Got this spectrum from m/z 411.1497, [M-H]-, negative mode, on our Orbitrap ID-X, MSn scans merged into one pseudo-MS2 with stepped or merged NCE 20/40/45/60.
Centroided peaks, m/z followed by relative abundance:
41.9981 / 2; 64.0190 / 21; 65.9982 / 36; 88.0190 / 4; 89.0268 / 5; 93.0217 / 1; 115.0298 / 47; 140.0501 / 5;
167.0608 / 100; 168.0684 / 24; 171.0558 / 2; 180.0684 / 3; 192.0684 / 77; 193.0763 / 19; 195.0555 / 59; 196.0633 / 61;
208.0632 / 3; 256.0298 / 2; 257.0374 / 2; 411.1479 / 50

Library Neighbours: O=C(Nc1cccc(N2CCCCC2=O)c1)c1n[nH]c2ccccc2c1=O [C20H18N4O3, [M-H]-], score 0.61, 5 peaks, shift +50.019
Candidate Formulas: C15H23F3N4O6 (0.0 ppm), C21H24N4O3S (+0.2 ppm), C12H28Cl2F2N6O3 (+0.4 ppm), C16H25ClN8OS (+2.2 ppm); 79 CHNOPSFCl formulas within 5 ppm
Formula: C21H24N4O3S
Fragments: 115.0298 C7H3N2-, 65.9982 C3NO-, 64.0190 C4H2N-
Diagnostic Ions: 41.9981 = cyanate
Rdbe: 12
Smiles: CN(CC(=O)NC1CCCC1)S(=O)(=O)c1ccc2nc(-c3ccccc3)[nH]c2c1
Name: N-CYCLOPENTYL-2-(N-METHYL2-PHENYL-1H-1,3-BENZODIAZOLE-5-SULFONAMIDO)ACETAMIDE
